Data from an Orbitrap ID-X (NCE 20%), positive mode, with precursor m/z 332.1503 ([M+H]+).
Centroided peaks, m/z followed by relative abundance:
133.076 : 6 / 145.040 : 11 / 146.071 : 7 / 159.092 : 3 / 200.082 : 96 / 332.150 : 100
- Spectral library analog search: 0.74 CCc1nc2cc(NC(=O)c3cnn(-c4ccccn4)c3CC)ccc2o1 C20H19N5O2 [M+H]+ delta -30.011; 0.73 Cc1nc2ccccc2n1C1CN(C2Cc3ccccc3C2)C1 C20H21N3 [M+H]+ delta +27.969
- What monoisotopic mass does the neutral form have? 331.1433
- Possible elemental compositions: C19H17N5O (-0.9 ppm), C11H21N7O3S (+1.1 ppm), C16H18FN5O2 (-4.3 ppm), C10H26ClN5O3S (-4.4 ppm); 21 CHNOPSFCl formulas within 5 ppm
- Composition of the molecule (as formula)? C19H17N5O
- Formula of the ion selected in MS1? C19H18N5O+
- Fragment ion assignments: 200.082 C11H10N3O+, 146.071 C8H8N3+, 145.040 C8H5N2O+
- What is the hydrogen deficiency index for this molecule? 14
- Enter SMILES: O=c1cc(N2CC(n3c(C)nc4ccccc43)C2)nc2ccccn12
